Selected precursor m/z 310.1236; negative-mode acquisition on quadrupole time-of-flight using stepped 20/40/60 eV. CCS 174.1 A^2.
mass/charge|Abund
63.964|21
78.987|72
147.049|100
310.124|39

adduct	[M-H]-
formula	C14H21N3O3S
fragments	147.049 C6H11O2S-, 78.987 CH3O2S-, 63.964 O2S-
smiles	O=C(CS(=O)(=O)C1CCCC1)NC1CCc2nccn2C1
